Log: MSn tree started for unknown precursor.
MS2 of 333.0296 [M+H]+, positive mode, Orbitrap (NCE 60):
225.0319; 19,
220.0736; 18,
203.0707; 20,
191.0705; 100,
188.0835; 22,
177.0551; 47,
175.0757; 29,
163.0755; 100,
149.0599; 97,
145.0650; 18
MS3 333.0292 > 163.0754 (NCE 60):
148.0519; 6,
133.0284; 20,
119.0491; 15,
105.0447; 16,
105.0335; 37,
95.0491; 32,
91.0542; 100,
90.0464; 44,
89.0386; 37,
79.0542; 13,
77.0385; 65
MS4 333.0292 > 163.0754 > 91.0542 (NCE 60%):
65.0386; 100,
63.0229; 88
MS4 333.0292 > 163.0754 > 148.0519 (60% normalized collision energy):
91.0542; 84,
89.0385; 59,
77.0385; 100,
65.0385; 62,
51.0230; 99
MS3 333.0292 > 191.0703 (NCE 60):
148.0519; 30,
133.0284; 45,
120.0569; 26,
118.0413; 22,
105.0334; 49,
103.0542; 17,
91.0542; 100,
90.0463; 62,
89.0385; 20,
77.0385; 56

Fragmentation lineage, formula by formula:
C14H15Cl2O5+ -(C4H4Cl2O3)-> C10H11O2+ -(CH3)-> C9H8O2+
C14H15Cl2O5+ -(C3H4Cl2O2)-> C11H11O3+
formula	C14H14Cl2O5
class	Isocoumarins and derivatives
smiles	C(Cl)(Cl)C(O)Cc1cc2cc(OC)cc(OC)c2c(=O)o1
name	3-(3,3-dichloro-2-hydroxypropyl)-6,8-dimethoxyisochromen-1-one
reported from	Hamigera fusca
